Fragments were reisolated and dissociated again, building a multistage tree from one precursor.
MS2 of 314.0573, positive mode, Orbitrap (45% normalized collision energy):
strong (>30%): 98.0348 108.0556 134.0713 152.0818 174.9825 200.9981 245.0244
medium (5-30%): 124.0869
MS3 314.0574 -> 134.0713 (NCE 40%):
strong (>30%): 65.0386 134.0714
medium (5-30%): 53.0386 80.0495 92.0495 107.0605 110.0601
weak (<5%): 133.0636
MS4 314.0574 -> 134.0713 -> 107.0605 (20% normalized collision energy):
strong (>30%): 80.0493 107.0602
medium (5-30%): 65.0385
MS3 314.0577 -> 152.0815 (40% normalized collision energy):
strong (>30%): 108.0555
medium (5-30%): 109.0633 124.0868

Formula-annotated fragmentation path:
C12H14Cl2N5O+ -(C5H6Cl2N2O)-> C7H8N3+ -(CHN)-> C6H7N2+
C12H14Cl2N5O+ -(C5H4Cl2N2)-> C7H10N3O+
Question: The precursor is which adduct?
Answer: [M+H]+
Question: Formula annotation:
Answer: C12H13Cl2N5O
Question: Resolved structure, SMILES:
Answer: Clc1cnc(NCC2CCC(c3ncn[nH]3)O2)c(Cl)c1
